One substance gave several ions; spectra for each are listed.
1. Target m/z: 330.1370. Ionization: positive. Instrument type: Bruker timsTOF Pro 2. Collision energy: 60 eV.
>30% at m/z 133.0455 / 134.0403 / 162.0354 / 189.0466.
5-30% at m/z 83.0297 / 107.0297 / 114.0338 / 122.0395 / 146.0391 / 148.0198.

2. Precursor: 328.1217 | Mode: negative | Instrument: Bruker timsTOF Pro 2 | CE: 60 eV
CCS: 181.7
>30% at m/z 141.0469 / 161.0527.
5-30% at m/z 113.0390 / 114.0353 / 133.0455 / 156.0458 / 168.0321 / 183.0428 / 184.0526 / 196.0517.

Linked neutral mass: 329.1297 from 330.1370 as [M+H]+; 329.1290 from 328.1217 as [M-H]-
Question: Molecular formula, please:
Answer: C16H16FN5O2
Question: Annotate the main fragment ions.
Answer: from the [M-H]- precursor, 196.0517 C11H6N3O-; 161.0527 C9H6FN2-; 156.0458 C10H6NO-
Question: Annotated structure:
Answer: Cc1noc(CCCNC(=O)c2c[nH]nc2-c2ccccc2F)n1
